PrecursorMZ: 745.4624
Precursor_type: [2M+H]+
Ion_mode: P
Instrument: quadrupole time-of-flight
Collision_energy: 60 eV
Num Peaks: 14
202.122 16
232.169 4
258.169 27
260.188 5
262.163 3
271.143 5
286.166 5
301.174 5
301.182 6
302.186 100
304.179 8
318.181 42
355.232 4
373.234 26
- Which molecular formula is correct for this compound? C19H28N6O2
- Top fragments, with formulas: 373.234 C19H29N6O2+; 304.179 C15H22N5O2+; 286.166 C15H20N5O+; 260.188 C14H22N5+
- What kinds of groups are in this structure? tertiary amine; urea; pyrrolidine
- Structure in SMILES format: C=CC(C)ONC(=O)N1CCc2nnc(N3CC4CN(C)CC4C3)cc2C1
